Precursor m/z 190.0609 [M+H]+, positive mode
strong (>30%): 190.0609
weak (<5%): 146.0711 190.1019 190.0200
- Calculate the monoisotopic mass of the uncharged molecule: 189.0538
- Formula: C9H7N3O2
- Instrument: Orbitrap ID-X
- Energy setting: 20% (normalized)
